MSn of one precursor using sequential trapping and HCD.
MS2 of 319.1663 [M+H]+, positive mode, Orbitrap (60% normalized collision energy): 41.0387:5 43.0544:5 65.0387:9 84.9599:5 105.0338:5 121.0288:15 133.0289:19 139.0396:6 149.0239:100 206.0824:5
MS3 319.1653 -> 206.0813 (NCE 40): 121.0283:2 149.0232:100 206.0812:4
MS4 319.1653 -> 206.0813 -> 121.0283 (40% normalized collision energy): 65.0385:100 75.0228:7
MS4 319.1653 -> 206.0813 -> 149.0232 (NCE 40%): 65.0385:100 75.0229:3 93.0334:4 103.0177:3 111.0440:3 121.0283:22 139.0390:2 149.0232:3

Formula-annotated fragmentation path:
C17H23N2O4+ -(C6H11NO)-> C11H12NO3+ -(C4H7NO)-> C7H5O2+
C17H23N2O4+ -(C6H11NO)-> C11H12NO3+ -(C3H7N)-> C8H5O3+
formula: C17H22N2O4
smiles: CC(C)C(=O)N1CCCN(C(=O)c2cccc(C(=O)O)c2)CC1
name: 3-[4-(2-methylpropanoyl)-1,4-diazepane-1-carbonyl]benzoic acid
